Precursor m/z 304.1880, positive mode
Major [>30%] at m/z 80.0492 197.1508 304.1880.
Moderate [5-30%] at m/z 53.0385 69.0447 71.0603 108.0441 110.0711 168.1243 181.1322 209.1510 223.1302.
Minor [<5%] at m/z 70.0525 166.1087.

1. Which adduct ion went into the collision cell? [M+H]+
2. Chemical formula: C14H21N7O
3. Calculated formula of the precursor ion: C14H22N7O+
4. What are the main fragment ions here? 197.1508 C8H17N6+, 168.1243 C7H14N5+, 80.0492 C5H6N+
5. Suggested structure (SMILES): CN(C)c1nc(CNC(=O)Cn2cccc2)nc(N(C)C)n1
6. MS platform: Orbitrap ID-X, MSn scans merged into one pseudo-MS2
7. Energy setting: stepped or merged NCE 20/40/45/60
